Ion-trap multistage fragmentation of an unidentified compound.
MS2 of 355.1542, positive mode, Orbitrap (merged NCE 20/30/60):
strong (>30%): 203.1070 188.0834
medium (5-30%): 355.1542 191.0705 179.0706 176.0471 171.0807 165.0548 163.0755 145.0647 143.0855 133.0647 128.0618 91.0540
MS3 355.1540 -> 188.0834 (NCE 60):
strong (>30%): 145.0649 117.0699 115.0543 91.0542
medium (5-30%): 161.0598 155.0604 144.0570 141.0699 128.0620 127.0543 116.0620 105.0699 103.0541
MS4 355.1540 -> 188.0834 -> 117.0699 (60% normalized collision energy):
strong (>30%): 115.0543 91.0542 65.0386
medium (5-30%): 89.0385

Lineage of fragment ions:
C21H23O5+ -(C9H11O3)-> C12H12O2+ -(C3H3O2)-> C9H9+
ADDUCT	[M+H]+
FORMULA	C21H22O5
CLASS	2-arylbenzofuran flavonoids
SMILES	CC=Cc1cc(OC)c2c(c1)C(C)C(c1cc(OC)c3c(c1)OCO3)O2
NAME	4-methoxy-6-[7-methoxy-3-methyl-5-[(E)-prop-1-enyl]-2,3-dihydro-1-benzofuran-2-yl]-1,3-benzodioxole
